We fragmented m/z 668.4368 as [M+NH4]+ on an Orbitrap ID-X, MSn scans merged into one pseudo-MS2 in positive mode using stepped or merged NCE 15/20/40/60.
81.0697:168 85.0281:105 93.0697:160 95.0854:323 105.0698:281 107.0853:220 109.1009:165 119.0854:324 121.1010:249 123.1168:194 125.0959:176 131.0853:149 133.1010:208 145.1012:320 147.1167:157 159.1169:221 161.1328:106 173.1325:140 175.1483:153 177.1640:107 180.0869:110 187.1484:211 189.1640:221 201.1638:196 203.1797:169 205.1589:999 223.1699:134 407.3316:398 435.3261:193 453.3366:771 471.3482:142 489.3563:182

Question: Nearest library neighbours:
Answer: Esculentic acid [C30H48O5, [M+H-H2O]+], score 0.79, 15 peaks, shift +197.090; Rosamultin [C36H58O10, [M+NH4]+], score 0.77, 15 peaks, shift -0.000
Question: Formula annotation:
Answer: C36H58O10
Question: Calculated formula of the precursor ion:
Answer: C36H62NO10+
Question: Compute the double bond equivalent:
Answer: 8
Question: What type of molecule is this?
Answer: Lipids and lipid-like molecules > Prenol lipids > Terpene glycosides
Question: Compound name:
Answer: Arjunglucoside II
Question: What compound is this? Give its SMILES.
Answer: CC1(C)CCC2(C(=O)OC3OC(CO)C(O)C(O)C3O)CCC3(C)C(=CCC4C5(C)CC(O)C(O)C(C)(CO)C5CCC43C)C2C1
Question: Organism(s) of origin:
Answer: Combretum quadrangulare, Terminalia engleri, Terminalia chebula, Quercus serrata and 3 more
